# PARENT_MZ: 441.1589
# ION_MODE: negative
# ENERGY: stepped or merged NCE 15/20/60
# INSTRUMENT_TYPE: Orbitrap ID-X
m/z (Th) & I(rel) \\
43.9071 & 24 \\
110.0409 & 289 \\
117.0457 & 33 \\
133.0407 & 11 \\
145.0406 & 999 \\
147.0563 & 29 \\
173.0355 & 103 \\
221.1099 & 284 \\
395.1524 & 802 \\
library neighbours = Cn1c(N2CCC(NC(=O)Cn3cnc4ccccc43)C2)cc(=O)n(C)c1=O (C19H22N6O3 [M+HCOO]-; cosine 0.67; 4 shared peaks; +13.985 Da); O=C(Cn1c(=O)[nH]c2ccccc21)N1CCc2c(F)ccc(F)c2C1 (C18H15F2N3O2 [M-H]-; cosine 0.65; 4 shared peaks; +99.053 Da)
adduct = [M+HCOO]-
candidate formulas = C21H21FN4O3 (+2.3 ppm), C19H23F3N4S (+2.9 ppm), C16H22ClFN8O (+4.5 ppm); 62 CHNOPSFCl formulas within 5 ppm
formula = C21H21FN4O3
neutral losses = CH2O2 (formic acid from the adduct) to 395.1524
smiles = O=C(Nc1cccc(F)c1)C1CCN(C(=O)Cn2c(=O)[nH]c3ccccc32)CC1
